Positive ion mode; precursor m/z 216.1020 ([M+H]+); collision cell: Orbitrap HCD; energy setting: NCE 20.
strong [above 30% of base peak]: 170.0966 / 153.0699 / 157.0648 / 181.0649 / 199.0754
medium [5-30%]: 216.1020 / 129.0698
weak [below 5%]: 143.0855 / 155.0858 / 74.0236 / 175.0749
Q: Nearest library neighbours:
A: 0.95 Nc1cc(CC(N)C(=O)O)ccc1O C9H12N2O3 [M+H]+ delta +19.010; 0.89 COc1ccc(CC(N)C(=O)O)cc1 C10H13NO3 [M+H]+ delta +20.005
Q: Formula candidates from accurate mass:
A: C13H13NO2 (+0.4 ppm), C5H15ClFN5O (-0.9 ppm), C8H14ClN5 (+4.4 ppm), C10H14FNO3 (-4.9 ppm); 6 CHNOPSFCl formulas within 5 ppm
Q: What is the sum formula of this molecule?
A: C13H13NO2
Q: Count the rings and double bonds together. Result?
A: 8
Q: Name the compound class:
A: Benzenoids > Naphthalenes
Q: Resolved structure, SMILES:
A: NC(Cc1cccc2ccccc12)C(=O)O
